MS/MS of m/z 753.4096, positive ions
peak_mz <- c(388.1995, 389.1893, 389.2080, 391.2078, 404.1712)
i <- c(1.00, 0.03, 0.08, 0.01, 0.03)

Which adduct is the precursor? [2M+Na]+. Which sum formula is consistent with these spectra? C22H27N3O2. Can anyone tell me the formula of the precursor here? C44H54N6NaO4+. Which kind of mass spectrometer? Bruker timsTOF Pro 2. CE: 40 eV. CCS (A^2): 270.3.
